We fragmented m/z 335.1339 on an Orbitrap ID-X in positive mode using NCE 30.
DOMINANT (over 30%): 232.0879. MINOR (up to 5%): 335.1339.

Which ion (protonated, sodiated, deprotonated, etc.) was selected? [M+H]+. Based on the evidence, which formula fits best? C16H19FN4OS. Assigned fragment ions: 232.0879 C12H11FN3O+. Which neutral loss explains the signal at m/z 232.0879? C4H9NS. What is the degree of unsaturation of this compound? 9. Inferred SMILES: c1(F)cc(NC(=O)N2CCSCC2)ccc1-n1nc(C)cc1C.
